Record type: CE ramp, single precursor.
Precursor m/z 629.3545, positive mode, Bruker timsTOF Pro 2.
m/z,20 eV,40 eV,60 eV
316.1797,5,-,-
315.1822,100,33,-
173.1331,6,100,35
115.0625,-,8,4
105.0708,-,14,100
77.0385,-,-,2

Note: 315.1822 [C17H23N4O2+] is the top peak at low CE, replaced by 105.0708 [C8H9+] once the energy is high.
Q: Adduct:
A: [2M+H]+
Q: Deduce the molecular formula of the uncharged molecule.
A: C17H22N4O2
Q: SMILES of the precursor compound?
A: Cc1ccccc1C1(C(=O)NCc2n[nH]c(=O)[nH]2)CCCCC1
Q: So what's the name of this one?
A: 1-(2-methylphenyl)-N-[(5-oxo-4,5-dihydro-1H-1,2,4-triazol-3-yl)methyl]cyclohexane-1-carboxamide
